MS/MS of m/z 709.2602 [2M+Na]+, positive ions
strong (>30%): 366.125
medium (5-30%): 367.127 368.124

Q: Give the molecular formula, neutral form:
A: C18H21N3O2S
Q: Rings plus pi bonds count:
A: 10
Q: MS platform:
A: Bruker timsTOF Pro 2
Q: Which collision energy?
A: 40 eV
Q: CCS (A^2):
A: 253.7
